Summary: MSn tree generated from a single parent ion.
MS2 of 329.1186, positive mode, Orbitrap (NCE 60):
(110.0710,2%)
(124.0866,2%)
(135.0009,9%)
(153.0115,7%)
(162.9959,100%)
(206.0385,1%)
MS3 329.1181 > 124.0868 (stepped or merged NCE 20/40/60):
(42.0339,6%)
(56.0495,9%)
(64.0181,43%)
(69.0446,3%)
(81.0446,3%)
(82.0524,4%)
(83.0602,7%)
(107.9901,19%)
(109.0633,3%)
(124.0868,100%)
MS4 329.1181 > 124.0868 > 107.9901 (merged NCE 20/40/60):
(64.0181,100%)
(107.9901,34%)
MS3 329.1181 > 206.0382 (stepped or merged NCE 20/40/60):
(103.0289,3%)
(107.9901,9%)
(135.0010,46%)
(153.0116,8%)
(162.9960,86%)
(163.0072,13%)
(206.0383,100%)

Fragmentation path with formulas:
C15H17N6OS+ -(C9H7N3OS)-> C6H10N3+
C15H17N6OS+ -(C6H9N3)-> C9H8N3OS+
Question: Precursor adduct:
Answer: [M+H]+
Question: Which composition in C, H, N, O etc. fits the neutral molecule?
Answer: C15H16N6OS
Question: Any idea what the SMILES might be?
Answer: Cn1ccnc1N1CCN(C(=O)c2ccc3nsnc3c2)CC1
